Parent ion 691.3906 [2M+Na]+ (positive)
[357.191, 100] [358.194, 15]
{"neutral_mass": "334.2005", "formula": "C17H26N4O3", "fragments": "357.191 C17H26N4NaO3+", "rdbe": "7", "instrument": "Bruker timsTOF Pro 2", "collision_energy": "20/40/60 eV combined", "ccs": "250.1"}
